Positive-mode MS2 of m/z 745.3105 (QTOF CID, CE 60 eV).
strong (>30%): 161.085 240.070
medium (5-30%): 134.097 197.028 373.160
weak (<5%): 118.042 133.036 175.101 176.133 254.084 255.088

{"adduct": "[2M+H]+", "formula": "C20H24N2O3S", "smiles": "CN1CCN(C(=O)c2ccc(CS(C)(=O)=O)cc2)C(c2ccccc2)C1"}
